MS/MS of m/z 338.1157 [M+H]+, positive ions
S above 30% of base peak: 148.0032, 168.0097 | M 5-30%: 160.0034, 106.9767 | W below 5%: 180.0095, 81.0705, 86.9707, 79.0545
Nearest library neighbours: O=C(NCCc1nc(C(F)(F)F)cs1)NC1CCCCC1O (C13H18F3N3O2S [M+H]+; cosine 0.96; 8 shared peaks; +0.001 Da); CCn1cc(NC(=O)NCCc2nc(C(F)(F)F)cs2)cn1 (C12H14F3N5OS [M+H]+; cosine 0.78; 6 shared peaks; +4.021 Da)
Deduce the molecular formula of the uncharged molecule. C13H18F3N3O2S
What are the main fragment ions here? 180.0095 C6H5F3NS+; 168.0097 C5H5F3NS+; 148.0032 C5H4F2NS+; 81.0705 C6H9+
Translate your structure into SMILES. C1CC(O)CCC1NC(=O)NCCc1nc(C(F)(F)F)cs1
Any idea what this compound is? 1-(4-hydroxycyclohexyl)-3-{2-[4-(trifluoromethyl)-1,3-thiazol-2-yl]ethyl}urea
MS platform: Bruker timsTOF Pro 2
CE: 60 eV
CCS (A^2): 175.9
